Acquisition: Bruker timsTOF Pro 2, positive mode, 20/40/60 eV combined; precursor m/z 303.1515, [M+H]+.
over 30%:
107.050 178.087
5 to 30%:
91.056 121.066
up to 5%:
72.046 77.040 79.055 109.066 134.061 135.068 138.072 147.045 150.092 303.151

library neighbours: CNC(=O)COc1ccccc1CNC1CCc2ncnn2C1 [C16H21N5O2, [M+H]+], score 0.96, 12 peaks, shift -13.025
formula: C17H19FN2O2
precursor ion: C17H20FN2O2+
fragments: 178.087 C10H12NO2+; 72.046 C3H6NO+
smiles: c1cccc(CNc2cc(C)ccc2F)c1OCC(=O)NC
